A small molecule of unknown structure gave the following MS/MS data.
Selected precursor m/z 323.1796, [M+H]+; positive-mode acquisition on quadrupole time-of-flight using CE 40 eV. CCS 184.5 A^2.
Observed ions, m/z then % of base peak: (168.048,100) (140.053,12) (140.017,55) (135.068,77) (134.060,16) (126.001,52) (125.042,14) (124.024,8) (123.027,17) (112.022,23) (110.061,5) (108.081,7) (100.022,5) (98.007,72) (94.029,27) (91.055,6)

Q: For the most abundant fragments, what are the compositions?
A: 168.048 C8H10NOS+; 140.017 C6H6NOS+; 98.007 C4H4NS+
Q: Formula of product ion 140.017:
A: C6H6NOS+
Q: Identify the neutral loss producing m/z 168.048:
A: C9H17NO
Q: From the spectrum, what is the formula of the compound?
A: C17H26N2O2S
Q: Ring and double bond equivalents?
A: 6
Q: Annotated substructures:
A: tertiary amine; pyrrolidine; thiazole
Q: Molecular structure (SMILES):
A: CCOC1CC2(CCN(Cc3cnc(C4CCCO4)s3)C2)C1
Q: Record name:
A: 2-ethoxy-6-{[2-(oxolan-2-yl)-1,3-thiazol-5-yl]methyl}-6-azaspiro[3.4]octane
